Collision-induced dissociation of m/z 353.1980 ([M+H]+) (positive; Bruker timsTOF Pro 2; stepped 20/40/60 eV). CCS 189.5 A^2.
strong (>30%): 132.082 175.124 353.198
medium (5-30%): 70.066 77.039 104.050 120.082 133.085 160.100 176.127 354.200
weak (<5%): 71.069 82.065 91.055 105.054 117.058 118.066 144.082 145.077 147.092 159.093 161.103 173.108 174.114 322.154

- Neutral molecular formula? C20H24N4O2
- Candidate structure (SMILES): CNC(=O)c1cccc(NC(=O)CN2CCN(c3ccccc3)CC2)c1
